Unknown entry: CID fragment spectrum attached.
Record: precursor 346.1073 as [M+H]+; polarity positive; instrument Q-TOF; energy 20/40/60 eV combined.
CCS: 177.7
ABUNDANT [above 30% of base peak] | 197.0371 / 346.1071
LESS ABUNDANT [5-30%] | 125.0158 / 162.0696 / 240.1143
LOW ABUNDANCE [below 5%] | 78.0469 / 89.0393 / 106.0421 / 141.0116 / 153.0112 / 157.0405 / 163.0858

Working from [M+H]+: M = 346.1073 - 1.0073 = 345.1000 Da.
Accurate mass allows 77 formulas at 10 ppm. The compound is C16H16ClN5O2 (+2.2 ppm, 11 rings plus double bonds).
Interpretation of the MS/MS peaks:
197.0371 C10H10ClO2+, loss of C6H7N5
141.0116 C7H6ClO+, loss of C9H11N5O
125.0158 C7H6Cl+, loss of C9H11N5O2; chlorobenzyl
We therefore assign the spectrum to Cn1cc2c(NCCc3cc(Cl)c4c(c3)OCCO4)ncnc2n1, a compound of formula C16H16ClN5O2.
Other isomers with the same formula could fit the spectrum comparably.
